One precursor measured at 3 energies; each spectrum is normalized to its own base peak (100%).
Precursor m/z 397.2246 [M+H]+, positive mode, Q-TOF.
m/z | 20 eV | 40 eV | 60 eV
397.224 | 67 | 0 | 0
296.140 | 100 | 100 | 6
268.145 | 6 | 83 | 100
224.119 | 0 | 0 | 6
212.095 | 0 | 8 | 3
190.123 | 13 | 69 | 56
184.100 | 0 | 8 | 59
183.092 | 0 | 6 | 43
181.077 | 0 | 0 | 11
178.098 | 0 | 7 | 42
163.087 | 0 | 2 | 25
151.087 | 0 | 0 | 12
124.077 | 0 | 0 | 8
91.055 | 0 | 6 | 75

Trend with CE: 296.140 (C17H18N3O2+) dominant early, 268.145 (C16H18N3O+) dominant late.
Base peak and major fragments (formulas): 296.140 C17H18N3O2+, 268.145 C16H18N3O+, 190.123 C12H16NO+, 184.100 C12H12N2+, 183.092 C12H11N2+, 181.077 C12H9N2+, 178.098 C9H12N3O+, 163.087 C9H11N2O+
State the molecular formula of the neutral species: C22H28N4O3
Elucidated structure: N(C(=O)C(c1ccccc1)N1CCC(O)CC1)c1ccc(N2CCOCC2)cn1
